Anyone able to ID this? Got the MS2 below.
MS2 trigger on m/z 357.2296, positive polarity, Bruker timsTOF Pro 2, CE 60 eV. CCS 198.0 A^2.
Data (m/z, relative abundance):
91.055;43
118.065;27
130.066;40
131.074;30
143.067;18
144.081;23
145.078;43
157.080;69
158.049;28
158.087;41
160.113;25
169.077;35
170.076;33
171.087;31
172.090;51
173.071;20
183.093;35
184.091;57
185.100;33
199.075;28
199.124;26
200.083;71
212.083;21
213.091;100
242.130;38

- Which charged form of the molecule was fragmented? [M+H]+
- MolecularFormula: C20H28N4O2
- Which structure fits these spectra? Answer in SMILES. CCCc1c(NC(=O)NC2CCCOCC2)cnn1-c1cccc(C)c1
